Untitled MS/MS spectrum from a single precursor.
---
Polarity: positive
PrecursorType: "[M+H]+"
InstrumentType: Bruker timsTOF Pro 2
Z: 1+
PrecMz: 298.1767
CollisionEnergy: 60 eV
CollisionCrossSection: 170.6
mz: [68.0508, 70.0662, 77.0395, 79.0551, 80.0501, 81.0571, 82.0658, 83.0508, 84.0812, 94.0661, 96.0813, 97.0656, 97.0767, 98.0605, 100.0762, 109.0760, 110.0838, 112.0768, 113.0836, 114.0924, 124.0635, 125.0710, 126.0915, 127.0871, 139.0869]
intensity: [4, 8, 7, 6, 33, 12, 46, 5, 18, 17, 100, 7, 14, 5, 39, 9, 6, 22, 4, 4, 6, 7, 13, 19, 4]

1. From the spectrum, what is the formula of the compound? C14H23N3O4
2. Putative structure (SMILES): Cc1nn(C)c(C)c1OCC(=O)N1CCCC(O)(CO)C1
